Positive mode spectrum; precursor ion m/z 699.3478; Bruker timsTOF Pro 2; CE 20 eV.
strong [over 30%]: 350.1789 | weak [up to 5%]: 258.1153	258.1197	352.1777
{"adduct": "[2M+H]+", "neutral_mass": "349.1712", "formula": "C19H27NO3S", "smiles": "Cc1ccccc1C1(CNC(=O)C2CCS(=O)(=O)C2)CCCCC1"}
